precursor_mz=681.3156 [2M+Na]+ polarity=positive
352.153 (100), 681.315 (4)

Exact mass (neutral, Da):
329.1627
Write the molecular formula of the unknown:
C19H23NO4
MS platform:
Bruker timsTOF Pro 2
Which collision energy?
20 eV
Collision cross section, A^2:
259.7
